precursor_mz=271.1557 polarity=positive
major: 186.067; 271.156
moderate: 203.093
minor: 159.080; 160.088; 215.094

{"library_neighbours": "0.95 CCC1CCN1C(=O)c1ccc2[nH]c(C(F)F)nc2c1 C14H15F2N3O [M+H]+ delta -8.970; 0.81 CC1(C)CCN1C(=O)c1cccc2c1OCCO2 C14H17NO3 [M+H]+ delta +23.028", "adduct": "[M+H]+", "formula": "C15H18N4O", "fragments": "203.093 C10H11N4O+; 186.067 C10H8N3O+", "smiles": "Cc1nnc(-c2ccc(C(=O)NC3CC3(C)C)cc2)[nH]1", "instrument": "Bruker timsTOF Pro 2", "collision_energy": "20 eV", "ccs": "168.0"}
